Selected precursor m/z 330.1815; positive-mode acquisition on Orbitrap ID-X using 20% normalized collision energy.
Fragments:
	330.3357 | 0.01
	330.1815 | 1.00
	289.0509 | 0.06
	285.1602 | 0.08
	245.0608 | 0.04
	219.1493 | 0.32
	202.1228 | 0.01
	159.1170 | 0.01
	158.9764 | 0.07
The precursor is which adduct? [M+H]+
Molecular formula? C18H23N3O3
Identify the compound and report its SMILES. NCCCCCc1cccc2c1CN(C1CCC(=O)NC1=O)C2=O
So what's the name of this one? Lenalidomide-C5-NH2
